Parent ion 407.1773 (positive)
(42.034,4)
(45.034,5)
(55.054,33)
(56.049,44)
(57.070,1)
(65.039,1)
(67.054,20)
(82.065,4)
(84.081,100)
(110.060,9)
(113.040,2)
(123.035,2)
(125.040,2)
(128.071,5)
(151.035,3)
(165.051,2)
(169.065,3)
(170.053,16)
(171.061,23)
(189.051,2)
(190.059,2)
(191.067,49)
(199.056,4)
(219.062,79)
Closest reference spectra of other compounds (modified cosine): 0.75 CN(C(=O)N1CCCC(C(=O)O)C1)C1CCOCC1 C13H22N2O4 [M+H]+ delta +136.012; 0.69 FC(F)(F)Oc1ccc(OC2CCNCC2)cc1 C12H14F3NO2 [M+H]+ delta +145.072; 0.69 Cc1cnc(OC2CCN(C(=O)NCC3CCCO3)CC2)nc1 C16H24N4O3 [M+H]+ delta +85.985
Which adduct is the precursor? [M+H]+
Monoisotopic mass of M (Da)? 406.1704
Candidate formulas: C17H29ClFN4O2P (-0.1 ppm), C13H28F2N4O6S (+0.6 ppm), C21H24F2N2O4 (-1.0 ppm), C17H28F5O3P (+1.0 ppm), C16H33ClFO6P (+3.2 ppm); 70 CHNOPSFCl formulas within 5 ppm
Provide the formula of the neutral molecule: C21H24F2N2O4
Proposed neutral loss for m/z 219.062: C8H16N2O3
List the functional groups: alcohol, urea, benzene ring, piperidine, aryl fluoride
Connectivity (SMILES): O=C(NCc1ccc(Oc2ccccc2F)c(F)c1)N1CCC(OCCO)CC1
Instrument: Orbitrap ID-X
Energy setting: NCE 60
